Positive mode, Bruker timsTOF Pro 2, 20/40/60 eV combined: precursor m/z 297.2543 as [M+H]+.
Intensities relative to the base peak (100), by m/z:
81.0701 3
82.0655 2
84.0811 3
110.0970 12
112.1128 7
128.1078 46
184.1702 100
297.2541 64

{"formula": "C17H32N2O2", "smiles": "CC(C)COC1CCN(C(C)C(=O)N2CCCCC2)CC1"}
